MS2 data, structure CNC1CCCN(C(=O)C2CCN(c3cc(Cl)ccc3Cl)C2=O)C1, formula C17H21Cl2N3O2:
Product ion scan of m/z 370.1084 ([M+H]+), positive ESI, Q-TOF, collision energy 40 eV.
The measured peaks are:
(84.081 836) <C5H10N+>|(115.124 154) <C6H15N2+>|(171.972 24) <C7H4Cl2N+>|(200.004 36) <C9H8Cl2N+>|(227.999 256) <C10H8Cl2NO+>|(255.993 1000) <C11H8Cl2NO2+>
(269.024 37) <C12H11Cl2N2O+>|(285.020 62) <C12H11Cl2N2O2+>|(339.067 77) <C16H17Cl2N2O2+>
